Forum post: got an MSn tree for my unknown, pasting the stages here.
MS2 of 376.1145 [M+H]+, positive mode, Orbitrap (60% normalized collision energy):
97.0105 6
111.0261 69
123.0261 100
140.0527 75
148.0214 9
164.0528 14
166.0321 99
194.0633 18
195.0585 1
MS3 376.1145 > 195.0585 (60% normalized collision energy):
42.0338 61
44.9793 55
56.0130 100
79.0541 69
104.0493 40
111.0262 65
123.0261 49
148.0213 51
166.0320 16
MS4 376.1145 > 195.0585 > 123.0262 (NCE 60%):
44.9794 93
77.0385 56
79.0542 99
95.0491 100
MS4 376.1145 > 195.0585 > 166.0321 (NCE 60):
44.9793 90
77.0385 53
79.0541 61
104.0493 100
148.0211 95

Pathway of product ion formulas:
C18H22N3O2S2+ -(C9H11NOS)-> C9H11N2OS+ -(C2H4N2O)-> C7H7S+
C18H22N3O2S2+ -(C9H11NOS)-> C9H11N2OS+ -(CH3N)-> C8H8NOS+
{"formula": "C18H21N3O2S2", "smiles": "O=C(CCNC(=O)N1CCc2sccc2C1)N1CCc2sccc2C1"}
